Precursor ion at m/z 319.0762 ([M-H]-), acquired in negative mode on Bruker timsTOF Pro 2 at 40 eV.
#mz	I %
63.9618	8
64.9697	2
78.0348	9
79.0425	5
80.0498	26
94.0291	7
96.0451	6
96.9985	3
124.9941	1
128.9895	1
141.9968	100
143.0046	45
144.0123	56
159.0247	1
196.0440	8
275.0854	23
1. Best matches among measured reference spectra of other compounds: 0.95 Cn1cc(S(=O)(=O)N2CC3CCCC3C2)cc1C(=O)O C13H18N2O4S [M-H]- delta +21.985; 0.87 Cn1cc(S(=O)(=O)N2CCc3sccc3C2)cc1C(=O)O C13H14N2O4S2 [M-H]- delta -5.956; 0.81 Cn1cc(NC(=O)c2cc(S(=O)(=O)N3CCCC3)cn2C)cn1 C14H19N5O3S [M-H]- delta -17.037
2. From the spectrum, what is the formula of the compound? C15H16N2O4S
3. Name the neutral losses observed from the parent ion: CO2 (carbon dioxide) to 275.0854
4. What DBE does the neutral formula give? 9
5. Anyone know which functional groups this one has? carboxylic acid; sulfonamide; benzene ring
6. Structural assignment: Cn1cc(S(=O)(=O)N2CCc3ccccc3C2)cc1C(=O)O
7. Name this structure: 1-methyl-4-(1,2,3,4-tetrahydroisoquinoline-2-sulfonyl)-1H-pyrrole-2-carboxylic acid
